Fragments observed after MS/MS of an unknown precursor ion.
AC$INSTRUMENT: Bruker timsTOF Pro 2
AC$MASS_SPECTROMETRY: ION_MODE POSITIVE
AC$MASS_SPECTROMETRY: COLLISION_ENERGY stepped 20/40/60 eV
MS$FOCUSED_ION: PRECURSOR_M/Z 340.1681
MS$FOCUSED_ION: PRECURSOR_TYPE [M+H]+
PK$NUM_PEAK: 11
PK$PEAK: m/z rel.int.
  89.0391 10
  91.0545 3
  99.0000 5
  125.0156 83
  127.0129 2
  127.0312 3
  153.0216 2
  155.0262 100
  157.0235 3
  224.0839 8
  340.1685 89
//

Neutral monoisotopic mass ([M+H]+): 340.1681 - 1.0073 = 339.1608 Da
formula_candidates=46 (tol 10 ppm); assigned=C18H26ClNO3; error=+2.1 ppm; rdbe=6
Can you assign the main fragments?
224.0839 C12H15ClNO+, loss of C6H12O2
155.0262 C8H8ClO+, loss of C10H19NO2
125.0156 C7H6Cl+, loss of C11H21NO3; chlorobenzyl
99.0000 C5H4Cl+, loss of C13H23NO3
91.0545 C7H7+, loss of C11H20ClNO3; benzyl/tropylium
89.0391 C7H5+, loss of C11H22ClNO3
Q: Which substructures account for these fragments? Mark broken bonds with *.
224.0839 *C1CCCN1Cc1ccc(Cl)cc1OC
155.0262 *Cc1ccc(Cl)cc1OC
125.0156 *Cc1ccc(Cl)cc1*
Candidate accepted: COc1cc(Cl)ccc1CN1CCCC1C1COCCC1(C)O, C18H26ClNO3.
